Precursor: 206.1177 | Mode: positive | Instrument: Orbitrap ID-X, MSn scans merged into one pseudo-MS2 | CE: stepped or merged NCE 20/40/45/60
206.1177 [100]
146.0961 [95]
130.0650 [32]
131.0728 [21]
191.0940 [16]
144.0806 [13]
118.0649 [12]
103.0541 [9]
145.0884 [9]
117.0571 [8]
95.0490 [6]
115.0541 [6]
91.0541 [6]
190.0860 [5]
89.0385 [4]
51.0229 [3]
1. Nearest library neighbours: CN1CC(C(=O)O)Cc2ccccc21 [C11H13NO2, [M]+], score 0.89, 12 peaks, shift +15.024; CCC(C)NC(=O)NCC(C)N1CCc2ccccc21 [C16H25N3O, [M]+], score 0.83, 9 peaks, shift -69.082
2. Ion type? [M+H]+
3. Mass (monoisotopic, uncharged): 205.1103
4. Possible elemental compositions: C12H15NO2 (+0.7 ppm), C9H16FNO3 (-4.9 ppm), C7H16ClN5 (+4.9 ppm); 4 CHNOPSFCl formulas within 5 ppm
5. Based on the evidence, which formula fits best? C12H15NO2
6. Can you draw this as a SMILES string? CN(C)c1ccc(C2(C(=O)O)CC2)cc1
